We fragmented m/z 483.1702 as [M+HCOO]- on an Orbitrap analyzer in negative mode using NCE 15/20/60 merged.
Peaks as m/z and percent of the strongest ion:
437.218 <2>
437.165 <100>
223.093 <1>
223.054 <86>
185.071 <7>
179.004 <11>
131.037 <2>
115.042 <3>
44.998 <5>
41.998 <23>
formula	C23H26N4O3S
precursor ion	C24H27N4O5S-
fragments	437.165 C23H25N4O3S-; 223.054 C10H11N2O2S-; 115.042 C8H5N-; 41.998 CNO-
name	5-(DIMETHYLSULFAMOYL)-1-ETHYL-N-[2-(1H-INDOL-3-YL)ETHYL]-1H-INDOLE-2-CARBOXAMIDE
smiles	c1(C(=O)NCCc2c[nH]c3ccccc23)cc2cc(S(=O)(=O)N(C)C)ccc2n1CC
